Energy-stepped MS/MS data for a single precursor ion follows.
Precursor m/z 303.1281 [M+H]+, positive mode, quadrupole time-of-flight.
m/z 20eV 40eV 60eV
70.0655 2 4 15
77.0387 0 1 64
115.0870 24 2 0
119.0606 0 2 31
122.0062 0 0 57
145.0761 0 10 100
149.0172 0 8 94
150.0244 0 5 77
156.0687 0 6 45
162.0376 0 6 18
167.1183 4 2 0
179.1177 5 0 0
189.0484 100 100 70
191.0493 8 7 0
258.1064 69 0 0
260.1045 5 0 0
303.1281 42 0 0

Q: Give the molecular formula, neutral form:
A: C15H18N4OS
Q: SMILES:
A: NC(=O)C1CCCN1Cc1csc(Nc2ccccc2)n1
